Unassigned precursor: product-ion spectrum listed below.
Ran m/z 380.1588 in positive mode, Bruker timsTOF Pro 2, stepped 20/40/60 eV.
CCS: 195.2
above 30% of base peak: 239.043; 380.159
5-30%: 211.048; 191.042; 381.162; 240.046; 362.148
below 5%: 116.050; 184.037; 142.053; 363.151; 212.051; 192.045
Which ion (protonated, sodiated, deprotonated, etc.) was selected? [M+H]+. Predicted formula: C19H20F3N3O2. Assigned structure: O=C(c1ccc(-n2ccc(C(F)(F)F)n2)cc1)N1CC2CCC(O)CC2C1.
